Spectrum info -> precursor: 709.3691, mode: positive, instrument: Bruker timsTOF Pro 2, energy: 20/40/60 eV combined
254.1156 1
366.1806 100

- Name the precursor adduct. [2M+Na]+
- Based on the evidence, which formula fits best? C19H25N3O3
- What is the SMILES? CCCc1nc(C(NC(=O)COC2CCCC2)c2ccccc2)no1
